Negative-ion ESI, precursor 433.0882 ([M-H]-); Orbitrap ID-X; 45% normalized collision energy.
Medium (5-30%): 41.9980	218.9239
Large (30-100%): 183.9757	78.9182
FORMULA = C19H23BrN4O3
FRAGMENTS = 78.9182 Br-; 41.9980 CNO-
SMILES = Brc1ccc(NC(=O)C2CCN(C(=O)c3cn(C)nc3OC)CC2)cc1C
NAME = N-(4-bromo-3-methylphenyl)-1-(3-methoxy-1-methyl-1H-pyrazole-4-carbonyl)piperidine-4-carboxamide
